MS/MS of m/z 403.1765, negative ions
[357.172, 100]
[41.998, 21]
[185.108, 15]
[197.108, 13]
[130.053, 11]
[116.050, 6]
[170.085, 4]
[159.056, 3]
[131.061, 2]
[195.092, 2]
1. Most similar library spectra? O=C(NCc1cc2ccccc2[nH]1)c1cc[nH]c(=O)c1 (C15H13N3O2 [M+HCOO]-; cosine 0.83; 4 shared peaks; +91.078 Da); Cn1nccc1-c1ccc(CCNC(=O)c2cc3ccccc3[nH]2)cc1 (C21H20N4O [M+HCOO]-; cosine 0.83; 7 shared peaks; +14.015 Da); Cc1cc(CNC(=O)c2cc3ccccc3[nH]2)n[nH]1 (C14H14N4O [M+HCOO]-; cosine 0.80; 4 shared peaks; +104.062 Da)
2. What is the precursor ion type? [M+HCOO]-
3. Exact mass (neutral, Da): 358.1794
4. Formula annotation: C22H22N4O
5. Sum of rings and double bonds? 14
6. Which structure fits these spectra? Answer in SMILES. Cc1cc(C#N)ccc1C(=O)N1CCC(Cc2nc3ccccc3[nH]2)CC1
7. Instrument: Orbitrap ID-X
8. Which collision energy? NCE 15/20/60 merged
